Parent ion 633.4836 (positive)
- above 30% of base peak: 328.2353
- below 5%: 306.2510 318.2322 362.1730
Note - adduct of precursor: [2M+Na]+. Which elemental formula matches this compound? C18H31N3O. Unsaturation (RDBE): 5. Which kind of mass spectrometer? Bruker timsTOF Pro 2. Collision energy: 40 eV. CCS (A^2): 265.3.
